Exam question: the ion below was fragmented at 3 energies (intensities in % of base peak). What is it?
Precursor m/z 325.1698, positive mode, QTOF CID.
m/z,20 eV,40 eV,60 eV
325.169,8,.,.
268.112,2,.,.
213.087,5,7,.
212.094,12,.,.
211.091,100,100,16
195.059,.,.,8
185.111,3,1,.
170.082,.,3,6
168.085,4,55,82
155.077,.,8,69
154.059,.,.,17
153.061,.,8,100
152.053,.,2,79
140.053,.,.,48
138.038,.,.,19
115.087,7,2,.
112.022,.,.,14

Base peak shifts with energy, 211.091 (C10H15N2OS+) first, then 153.061 (C8H11NS+) at the top of the ramp.
1. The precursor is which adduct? [M+H]+
2. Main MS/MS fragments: 211.091 C10H15N2OS+, 168.085 C9H14NS+, 155.077 C8H13NS+, 153.061 C8H11NS+, 152.053 C8H10NS+, 140.053 C7H10NS+, 138.038 C7H8NS+, 112.022 C5H6NS+
3. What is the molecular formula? C15H24N4O2S
4. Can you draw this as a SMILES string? CC(C)(C)c1csc(CCNC(=O)NCC(=O)NC2CC2)n1
5. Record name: 2-({[2-(4-tert-butyl-1,3-thiazol-2-yl)ethyl]carbamoyl}amino)-N-cyclopropylacetamide
